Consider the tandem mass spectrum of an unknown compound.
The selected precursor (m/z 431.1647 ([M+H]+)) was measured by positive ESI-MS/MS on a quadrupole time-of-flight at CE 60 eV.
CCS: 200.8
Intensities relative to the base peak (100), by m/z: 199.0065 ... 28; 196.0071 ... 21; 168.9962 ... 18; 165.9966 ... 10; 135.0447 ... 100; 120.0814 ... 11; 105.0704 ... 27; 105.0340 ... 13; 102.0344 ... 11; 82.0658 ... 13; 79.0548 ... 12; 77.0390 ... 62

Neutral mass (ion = [M+H]+): 431.1647 - 1.0073 = 430.1574 Da.
Mass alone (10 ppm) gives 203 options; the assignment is C22H26N2O5S, error +2.7 ppm, RDBE 11.
Main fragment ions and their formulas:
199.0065 C8H7O4S+, loss of C14H20N2O
196.0071 C8H6NO3S+, loss of C14H21NO2
168.9962 C7H5O3S+, loss of C15H22N2O2
135.0447 C8H7O2+, loss of C14H20N2O3S
105.0704 C8H9+, loss of C14H18N2O5S
105.0340 C7H5O+, loss of C15H22N2O4S; benzoyl
82.0658 C5H8N+, loss of C17H19NO5S
79.0548 C6H7+, loss of C16H20N2O5S
77.0390 C6H5+, loss of C16H22N2O5S; phenyl
Rough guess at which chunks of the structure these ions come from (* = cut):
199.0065 *S(=O)(=O)c1ccccc1C(=O)OC
168.9962 *C(=O)c1ccccc1S(*)(=O)=O
135.0447 *c1ccccc1C(=O)OC
105.0704 *c1cc(C)ccc1C
Our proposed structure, COC(=O)c1ccccc1S(=O)(=O)N1CCC(C(=O)Nc2cc(C)ccc2C)CC1, matches the formula C22H26N2O5S.
